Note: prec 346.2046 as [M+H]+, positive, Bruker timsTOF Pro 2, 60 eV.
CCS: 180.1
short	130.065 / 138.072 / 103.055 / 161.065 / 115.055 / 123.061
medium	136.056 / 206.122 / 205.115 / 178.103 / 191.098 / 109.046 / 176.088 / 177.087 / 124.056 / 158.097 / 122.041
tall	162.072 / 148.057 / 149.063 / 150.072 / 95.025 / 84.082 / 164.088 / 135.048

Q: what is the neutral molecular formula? C18H24FN5O
Predicted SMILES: CCN1CCN(c2ccc(F)cc2C(C)NC(=O)c2cc[nH]n2)CC1
